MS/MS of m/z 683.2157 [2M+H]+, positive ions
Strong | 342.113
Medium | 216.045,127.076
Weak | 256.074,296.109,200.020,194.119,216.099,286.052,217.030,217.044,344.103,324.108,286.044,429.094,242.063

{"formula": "C14H19N3O5S", "precursor_ion": "C28H39N6O10S2+", "fragments": "256.074 C10H14N3O3S+", "smiles": "CNS(=O)(=O)c1ccc(C(=O)NC2(C)CC(C)(C)OC2=O)cn1", "instrument": "Bruker timsTOF Pro 2", "collision_energy": "40 eV", "ccs": "241.6"}
